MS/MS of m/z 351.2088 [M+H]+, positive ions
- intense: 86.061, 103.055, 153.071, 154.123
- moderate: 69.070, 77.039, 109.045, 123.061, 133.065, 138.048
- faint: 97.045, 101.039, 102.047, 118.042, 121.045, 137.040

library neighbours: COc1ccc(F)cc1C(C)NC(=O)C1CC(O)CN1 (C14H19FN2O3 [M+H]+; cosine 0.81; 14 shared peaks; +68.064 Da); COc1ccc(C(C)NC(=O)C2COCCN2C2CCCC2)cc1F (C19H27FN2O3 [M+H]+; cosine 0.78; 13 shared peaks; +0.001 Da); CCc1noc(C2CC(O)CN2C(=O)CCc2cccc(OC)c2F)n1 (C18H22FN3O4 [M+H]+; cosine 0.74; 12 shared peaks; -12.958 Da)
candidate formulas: C20H31O3P (+1.3 ppm), C19H27FN2O3 (+2.7 ppm), C17H29F3N2S (+3.3 ppm); 34 CHNOPSFCl formulas within 10 ppm
formula: C19H27FN2O3
smiles: C(=O)(NC(C)c1c(F)cccc1OC)C1COCCN1CC1CCC1
instrument: Bruker timsTOF Pro 2
collision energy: 60 eV
ccs: 184.8
